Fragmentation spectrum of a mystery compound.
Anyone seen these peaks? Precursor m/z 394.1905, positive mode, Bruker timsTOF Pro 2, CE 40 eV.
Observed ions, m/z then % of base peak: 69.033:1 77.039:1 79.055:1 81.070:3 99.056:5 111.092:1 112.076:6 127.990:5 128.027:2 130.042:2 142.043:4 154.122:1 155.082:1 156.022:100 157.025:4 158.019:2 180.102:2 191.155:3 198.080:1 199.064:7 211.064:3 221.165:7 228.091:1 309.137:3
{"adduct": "[M+H]+", "formula": "C20H28ClN3O3", "smiles": "C1CC2(CCO1)CCN(C(=O)c1cc(Cl)cn1CC)CCN2C(=O)C1CC1"}
